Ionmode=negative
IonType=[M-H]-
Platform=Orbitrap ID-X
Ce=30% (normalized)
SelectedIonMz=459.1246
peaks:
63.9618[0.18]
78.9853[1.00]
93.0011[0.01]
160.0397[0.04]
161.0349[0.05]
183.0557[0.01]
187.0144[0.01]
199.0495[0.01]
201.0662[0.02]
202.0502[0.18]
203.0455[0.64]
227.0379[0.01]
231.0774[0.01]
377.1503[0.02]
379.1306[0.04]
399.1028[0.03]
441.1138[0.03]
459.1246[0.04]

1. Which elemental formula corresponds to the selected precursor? C22H23N2O7S-
2. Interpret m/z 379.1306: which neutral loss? CH4O2S
3. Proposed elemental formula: C22H24N2O7S
4. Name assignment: Apremilast
5. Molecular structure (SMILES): CCOc1cc(C(CS(C)(=O)=O)N2C(=O)c3cccc(NC(C)=O)c3C2=O)ccc1OC
